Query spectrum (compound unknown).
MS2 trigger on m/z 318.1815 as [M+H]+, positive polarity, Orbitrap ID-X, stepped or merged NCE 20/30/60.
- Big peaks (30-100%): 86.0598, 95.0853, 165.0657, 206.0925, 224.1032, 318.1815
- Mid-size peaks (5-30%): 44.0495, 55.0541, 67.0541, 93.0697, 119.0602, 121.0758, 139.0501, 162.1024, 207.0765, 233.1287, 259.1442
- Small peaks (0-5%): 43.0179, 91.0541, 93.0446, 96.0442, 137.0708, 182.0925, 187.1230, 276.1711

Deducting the [M+H]+ adduct from the precursor gives 318.1815 - 1.0073 = 317.1742 Da.
We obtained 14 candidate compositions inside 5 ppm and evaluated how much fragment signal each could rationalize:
C17H23N3O3 +0.9 ppm, 100%
C10H23N9OS -1.3 ppm, 85%
C12H24ClN7O +3.6 ppm, 76%
C11H24N7O2P +4.1 ppm, 68%
The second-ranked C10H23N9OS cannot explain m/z 139.0501, whereas C17H23N3O3 assigns it as C6H7N2O2+.
Result: C17H23N3O3 explains the most MS/MS signal at +0.9 ppm, RDBE 8.
With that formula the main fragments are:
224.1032 C10H14N3O3+, loss of C7H10
206.0925 C10H12N3O2+, loss of C7H12O
165.0657 C8H9N2O2+, loss of C9H15NO
95.0853 C7H11+, loss of C10H13N3O3
86.0598 C4H8NO+, loss of C13H16N2O2
Annotation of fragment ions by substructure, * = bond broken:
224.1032 *N(CCN(*)c1cccc(C(=O)O)n1)C(C)=O
95.0853 *CC1(*)CCCCC1
86.0598 *CCN(*)C(C)=O
It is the C17H23N3O3 compound drawn as C1CCCC2(C1)CN(c1cccc(C(=O)O)n1)CCN2C(C)=O.
Isomeric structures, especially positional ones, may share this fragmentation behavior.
